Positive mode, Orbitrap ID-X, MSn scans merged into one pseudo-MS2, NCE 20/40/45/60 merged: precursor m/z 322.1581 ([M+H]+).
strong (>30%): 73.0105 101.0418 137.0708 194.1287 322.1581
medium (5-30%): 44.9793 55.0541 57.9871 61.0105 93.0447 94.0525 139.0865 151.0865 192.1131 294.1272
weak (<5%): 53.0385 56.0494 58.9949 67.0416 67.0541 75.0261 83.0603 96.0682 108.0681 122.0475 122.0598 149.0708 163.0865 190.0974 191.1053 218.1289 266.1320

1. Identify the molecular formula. C16H23N3O2S
2. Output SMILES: COc1cncc(N2CCN(C(=O)C3(SC)CCC3)CC2)c1
